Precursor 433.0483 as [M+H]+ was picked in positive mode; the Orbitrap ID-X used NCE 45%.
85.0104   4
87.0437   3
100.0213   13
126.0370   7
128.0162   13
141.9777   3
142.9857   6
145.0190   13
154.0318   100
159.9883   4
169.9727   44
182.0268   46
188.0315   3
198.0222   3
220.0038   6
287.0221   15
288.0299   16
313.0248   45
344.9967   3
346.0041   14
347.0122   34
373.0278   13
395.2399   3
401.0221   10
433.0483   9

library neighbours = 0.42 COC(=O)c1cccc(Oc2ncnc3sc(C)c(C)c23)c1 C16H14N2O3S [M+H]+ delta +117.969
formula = C17H15F3N2O4S2
precursor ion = C17H16F3N2O4S2+
fragments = 401.0221 C16H12F3N2O3S2+; 373.0278 C15H12F3N2O2S2+; 313.0248 C13H8F3N2O2S+; 169.9727 C6H4NOS2+; 87.0437 C4H7O2+
neutral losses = CH4O (methanol) to 401.0221
groups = ester; methoxy; thioether; benzene ring; pyrimidine; trifluoromethyl
smiles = COC(=O)C(C)Sc1nc2c(c(=O)n1-c1ccc(OC(F)(F)F)cc1)SCC2
